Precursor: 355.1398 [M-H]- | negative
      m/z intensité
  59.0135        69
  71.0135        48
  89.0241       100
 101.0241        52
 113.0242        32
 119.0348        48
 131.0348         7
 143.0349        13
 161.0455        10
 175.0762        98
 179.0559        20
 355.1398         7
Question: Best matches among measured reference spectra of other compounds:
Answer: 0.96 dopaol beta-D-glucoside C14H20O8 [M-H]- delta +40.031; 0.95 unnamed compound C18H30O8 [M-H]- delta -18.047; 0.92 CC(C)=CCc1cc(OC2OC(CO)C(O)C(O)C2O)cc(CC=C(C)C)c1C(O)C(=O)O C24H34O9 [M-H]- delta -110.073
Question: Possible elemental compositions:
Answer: C17H24O8 (-0.1 ppm), C10H24N6O6S (-2.0 ppm), C15H24ClF3N2O2 (-2.1 ppm), C14H30ClN2O2PS (+4.7 ppm), C13H23ClF6N2 (+4.7 ppm); 39 CHNOPSFCl formulas within 5 ppm
Question: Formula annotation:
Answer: C17H24O8
Question: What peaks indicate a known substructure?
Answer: 113.0242 = hexuronic-acid or hexose ring fragment, 59.0135 = acetate or sugar cross-ring ion
Question: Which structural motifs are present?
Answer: carboxylic acid; alcohol; glycoside; benzene ring
Question: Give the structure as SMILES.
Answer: O=C(O)CC(CCc1ccccc1)OC1OC(CO)C(O)C(O)C1O
Question: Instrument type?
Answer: Orbitrap ID-X
Question: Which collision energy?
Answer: NCE 20%
